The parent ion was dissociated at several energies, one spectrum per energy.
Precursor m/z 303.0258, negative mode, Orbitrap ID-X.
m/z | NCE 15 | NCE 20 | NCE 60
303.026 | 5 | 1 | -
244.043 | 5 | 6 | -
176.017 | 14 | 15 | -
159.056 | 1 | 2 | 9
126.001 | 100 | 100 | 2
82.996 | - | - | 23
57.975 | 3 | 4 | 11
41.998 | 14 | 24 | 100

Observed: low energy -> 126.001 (C5H4NOS-) base peak; high energy -> 41.998 (CNO-) base peak.
What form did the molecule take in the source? [M-H]-. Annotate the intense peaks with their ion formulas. 176.017 C9H6NOS-; 126.001 C5H4NOS-; 82.996 C4H3S-; 57.975 CNS-; 41.998 CNO-. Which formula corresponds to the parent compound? C14H12N2O2S2. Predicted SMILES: N(C(=S)NC(=O)c1cccs1)c1cccc(C(C)=O)c1.
